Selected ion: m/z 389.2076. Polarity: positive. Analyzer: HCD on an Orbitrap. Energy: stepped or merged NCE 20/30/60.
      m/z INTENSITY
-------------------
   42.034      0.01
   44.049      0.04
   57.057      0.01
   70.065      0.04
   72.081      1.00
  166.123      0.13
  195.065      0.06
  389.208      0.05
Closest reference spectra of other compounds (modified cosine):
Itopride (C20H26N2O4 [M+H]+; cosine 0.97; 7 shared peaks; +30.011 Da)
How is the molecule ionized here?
[M+H]+
Top-ranked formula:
C21H28N2O5
State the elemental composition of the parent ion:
C21H29N2O5+
Determine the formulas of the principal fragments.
195.065 C10H11O4+, 166.123 C10H16NO+, 72.081 C4H10N+
Based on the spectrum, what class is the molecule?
Benzoic acids and derivatives
Can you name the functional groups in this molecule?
amide, methoxy, tertiary amine, benzene ring
Title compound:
trimethobenzamide
What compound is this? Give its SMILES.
COc1cc(C(=O)NCc2ccc(OCCN(C)C)cc2)cc(OC)c1OC
